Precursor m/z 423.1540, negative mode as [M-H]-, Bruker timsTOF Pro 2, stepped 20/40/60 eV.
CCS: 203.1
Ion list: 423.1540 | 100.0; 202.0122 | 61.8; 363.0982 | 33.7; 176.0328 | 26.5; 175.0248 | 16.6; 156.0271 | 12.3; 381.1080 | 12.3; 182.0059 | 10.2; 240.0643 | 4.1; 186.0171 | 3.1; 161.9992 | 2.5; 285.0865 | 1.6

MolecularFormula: C21H23F3N2O4
What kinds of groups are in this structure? amide, benzene ring, piperidine, furan, trifluoromethyl
Best-matching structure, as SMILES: C1(C(=O)Nc2cc(C(F)(F)F)ccc2OCCC)CCN(C(=O)c2ccco2)CC1
